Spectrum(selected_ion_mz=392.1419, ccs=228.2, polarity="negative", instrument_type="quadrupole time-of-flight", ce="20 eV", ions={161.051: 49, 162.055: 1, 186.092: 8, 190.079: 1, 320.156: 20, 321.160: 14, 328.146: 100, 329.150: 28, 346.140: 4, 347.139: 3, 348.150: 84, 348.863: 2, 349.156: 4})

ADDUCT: [M-H]-
CANDIDATE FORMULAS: C22H20FN3O3 (+0.8 ppm), C17H24ClN7S (-2.7 ppm), C18H24F4NO2P (+2.8 ppm), C17H29ClNO5P (+5.1 ppm), C13H28FNO9S (+5.8 ppm); 122 CHNOPSFCl formulas within 10 ppm
FORMULA: C22H20FN3O3
SMILES: O=C(c1ccc(-n2cccn2)c(F)c1)N1CCC(C(=O)O)(c2ccccc2)CC1
NAME: 1-[3-fluoro-4-(1H-pyrazol-1-yl)benzoyl]-4-phenylpiperidine-4-carboxylic acid
